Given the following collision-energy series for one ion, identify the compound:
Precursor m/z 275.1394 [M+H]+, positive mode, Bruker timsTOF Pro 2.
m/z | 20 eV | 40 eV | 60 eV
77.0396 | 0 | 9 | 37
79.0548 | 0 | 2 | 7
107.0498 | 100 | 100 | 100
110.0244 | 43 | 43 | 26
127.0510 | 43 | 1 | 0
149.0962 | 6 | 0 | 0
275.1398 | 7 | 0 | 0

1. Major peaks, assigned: 127.0510 C5H7N2O2+, 110.0244 C5H4NO2+, 107.0498 C7H7O+, 77.0396 C6H5+
2. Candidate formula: C15H18N2O3
3. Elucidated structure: Oc1ccc(CCC(C)NC(=O)c2ncoc2C)cc1
